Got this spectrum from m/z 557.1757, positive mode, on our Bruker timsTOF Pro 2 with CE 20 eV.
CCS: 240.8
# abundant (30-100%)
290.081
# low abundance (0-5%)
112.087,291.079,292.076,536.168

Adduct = [2M+Na]+
Formula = C13H17NO3S
Smiles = O=S(=O)(c1ccc(OC)cc1)N1CC=C(C)CC1
